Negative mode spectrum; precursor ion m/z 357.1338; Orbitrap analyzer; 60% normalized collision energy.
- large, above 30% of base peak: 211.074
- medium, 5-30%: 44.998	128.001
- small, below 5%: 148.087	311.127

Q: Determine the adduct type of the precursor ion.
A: [M+HCOO]-
Q: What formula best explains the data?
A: C14H21ClN4O2
Q: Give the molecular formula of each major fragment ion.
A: 44.998 CHO2-
Q: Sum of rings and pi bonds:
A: 6
Q: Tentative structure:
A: N1(C(=O)OC(C)(C)C)CCC(Nc2cc(Cl)ncn2)CC1
